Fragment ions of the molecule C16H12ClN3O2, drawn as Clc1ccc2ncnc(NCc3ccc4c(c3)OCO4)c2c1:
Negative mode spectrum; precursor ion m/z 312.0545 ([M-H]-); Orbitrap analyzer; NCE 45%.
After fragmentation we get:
No.	m/z (Th)	RelativeIntensity %	Ion
1	93.034	40	C6H5O-
2	121.029	20	C7H5O2-
3	176.002	59	C8H3ClN3-
4	178.017	100	C8H5ClN3-
5	312.053	16
